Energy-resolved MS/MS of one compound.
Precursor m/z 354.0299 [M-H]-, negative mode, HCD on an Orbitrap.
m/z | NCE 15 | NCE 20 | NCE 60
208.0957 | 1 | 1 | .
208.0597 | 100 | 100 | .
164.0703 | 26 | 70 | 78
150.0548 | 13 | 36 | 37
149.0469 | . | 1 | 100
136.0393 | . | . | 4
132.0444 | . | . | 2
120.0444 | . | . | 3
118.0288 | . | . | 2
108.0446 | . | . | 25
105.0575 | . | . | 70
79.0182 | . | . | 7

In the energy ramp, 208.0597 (C10H10NO4-) starts as the base peak and 149.0469 (C8H7NO2-) ends as it.
Formula	C16H15Cl2NO4
Name	4-(2,3-Dichlorophenyl)-5-(methoxycarbonyl)-2,6-dimethyl-1,4-dihydropyridine-3-carboxylic acid
Smiles	COC(=O)C1=C(C)NC(C)=C(C(=O)O)C1c1cccc(Cl)c1Cl
